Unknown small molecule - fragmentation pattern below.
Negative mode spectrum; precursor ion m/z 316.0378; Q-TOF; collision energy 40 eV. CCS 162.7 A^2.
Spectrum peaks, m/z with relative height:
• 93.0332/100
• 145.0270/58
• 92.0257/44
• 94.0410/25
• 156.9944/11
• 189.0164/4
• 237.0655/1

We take [M-H]-, so the intact neutral weighs 316.0378 + 1.0073 = 317.0451 Da.
formula_candidates=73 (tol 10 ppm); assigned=C12H10F3N3O2S; error=+1.6 ppm; rdbe=8
Given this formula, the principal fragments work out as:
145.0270 C7H4F3-, loss of C5H5N3O2S
94.0410 C4H4N3-, loss of C8H5F3O2S
92.0257 C4H2N3-, loss of C8H7F3O2S
Interpreted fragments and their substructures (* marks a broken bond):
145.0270 *c1cccc(C(F)(F)F)c1
94.0410 *Nc1cnccn1
92.0257 *Nc1cnccn1
Best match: O=S(=O)(Cc1cccc(C(F)(F)F)c1)Nc1cnccn1 [C12H10F3N3O2S]
